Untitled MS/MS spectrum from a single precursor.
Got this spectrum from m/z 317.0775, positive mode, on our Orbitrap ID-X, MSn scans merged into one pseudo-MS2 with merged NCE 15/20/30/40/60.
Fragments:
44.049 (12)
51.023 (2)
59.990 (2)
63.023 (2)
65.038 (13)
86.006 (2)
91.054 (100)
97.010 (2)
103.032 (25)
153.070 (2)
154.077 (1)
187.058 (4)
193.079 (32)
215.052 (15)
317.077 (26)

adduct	[M+H]+
neutral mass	316.0704
formula	C16H16N2OS2
rdbe	10
groups	amide; thioether; benzene ring; thiophene
smiles	O=C(Cc1cccs1)N1CCN=C1SCc1ccccc1
